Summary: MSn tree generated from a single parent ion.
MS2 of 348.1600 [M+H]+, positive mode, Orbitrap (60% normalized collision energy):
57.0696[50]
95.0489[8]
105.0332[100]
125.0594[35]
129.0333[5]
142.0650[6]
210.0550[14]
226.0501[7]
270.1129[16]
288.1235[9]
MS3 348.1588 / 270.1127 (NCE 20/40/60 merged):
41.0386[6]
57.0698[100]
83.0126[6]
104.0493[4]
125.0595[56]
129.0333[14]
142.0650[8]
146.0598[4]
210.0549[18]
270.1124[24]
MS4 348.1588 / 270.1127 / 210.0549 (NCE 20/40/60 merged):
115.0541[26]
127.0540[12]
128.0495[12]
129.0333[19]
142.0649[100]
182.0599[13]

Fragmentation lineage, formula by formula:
C22H22NO3+, minus C6H6 gives C16H16NO3+, minus C3H8O gives C13H8NO2+
Best-fit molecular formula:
C22H21NO3
Propose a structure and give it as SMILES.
CCCCc1c(O)[nH]c(-c2ccccc2)c(C(=O)c2ccccc2)c1=O
